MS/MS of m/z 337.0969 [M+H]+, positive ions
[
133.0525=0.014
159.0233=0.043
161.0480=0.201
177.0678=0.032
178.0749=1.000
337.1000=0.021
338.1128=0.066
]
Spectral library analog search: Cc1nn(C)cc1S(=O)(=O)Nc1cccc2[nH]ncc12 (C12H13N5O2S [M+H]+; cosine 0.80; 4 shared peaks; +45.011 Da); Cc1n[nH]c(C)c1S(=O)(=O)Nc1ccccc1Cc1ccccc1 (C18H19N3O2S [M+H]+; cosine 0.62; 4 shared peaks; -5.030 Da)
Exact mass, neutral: 336.0892
So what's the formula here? C14H16N4O4S
Major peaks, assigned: 178.0749 C9H10N2O2+
What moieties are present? amide, aniline nitrogen, sulfonamide, benzene ring, pyrazole
Proposed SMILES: Cc1n[nH]c(C)c1S(=O)(=O)N1CC(C(N)=O)Oc2ccccc21
Instrument: Bruker timsTOF Pro 2
Energy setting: 20 eV
CCS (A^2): 168.4
